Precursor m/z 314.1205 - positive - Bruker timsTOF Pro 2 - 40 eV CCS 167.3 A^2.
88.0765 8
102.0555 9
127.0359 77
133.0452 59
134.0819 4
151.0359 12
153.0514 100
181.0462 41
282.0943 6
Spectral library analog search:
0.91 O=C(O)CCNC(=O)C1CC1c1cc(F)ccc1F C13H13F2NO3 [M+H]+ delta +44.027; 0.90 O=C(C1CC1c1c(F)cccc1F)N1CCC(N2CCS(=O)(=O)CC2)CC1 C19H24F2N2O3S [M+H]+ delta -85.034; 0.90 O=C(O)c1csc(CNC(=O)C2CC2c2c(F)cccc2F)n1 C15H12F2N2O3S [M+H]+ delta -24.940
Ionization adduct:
[M+H]+
Formula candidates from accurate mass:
C12H18F3NO5 (-1.5 ppm), C15H17F2NO4 (+2.1 ppm), C12H25Cl2N3S (-4.5 ppm), C10H20FN3O5S (+7.8 ppm); 43 CHNOPSFCl formulas within 10 ppm
What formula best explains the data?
C15H17F2NO4
Fragment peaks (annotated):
282.0943 C14H14F2NO3+, 181.0462 C10H7F2O+, 153.0514 C9H7F2+, 151.0359 C9H5F2+, 133.0452 C9H6F+, 127.0359 C7H5F2+, 102.0555 C4H8NO2+, 88.0765 C4H10NO+
Substructures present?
carboxylic acid, amide, methoxy, benzene ring, aryl fluoride
Proposed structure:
N(CCOC)(CC(=O)O)C(=O)C1CC1c1c(F)cccc1F
Can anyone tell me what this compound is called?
2-{1-[2-(2,6-difluorophenyl)cyclopropyl]-N-(2-methoxyethyl)formamido}acetic acid
